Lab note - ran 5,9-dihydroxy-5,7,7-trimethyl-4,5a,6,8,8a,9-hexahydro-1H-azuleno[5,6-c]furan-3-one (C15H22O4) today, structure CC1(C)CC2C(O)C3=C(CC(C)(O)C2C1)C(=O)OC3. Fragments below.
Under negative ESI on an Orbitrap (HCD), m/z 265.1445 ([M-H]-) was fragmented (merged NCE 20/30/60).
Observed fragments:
intense (>30%): m/z 221.1539 [C14H21O2-] 265.1435 [C15H21O4-]
moderate (5-30%): m/z 165.0919 [C10H13O2-] 203.1434 [C14H19O-] 247.1325 [C15H19O3-]
faint (<5%): m/z 97.0293 [C5H5O2-] 113.0242 [C5H5O3-]
